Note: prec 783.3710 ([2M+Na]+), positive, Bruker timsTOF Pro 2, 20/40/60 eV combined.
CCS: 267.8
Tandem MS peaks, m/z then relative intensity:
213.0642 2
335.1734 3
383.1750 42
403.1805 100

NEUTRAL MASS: 380.1911
FORMULA: C20H26F2N2O3
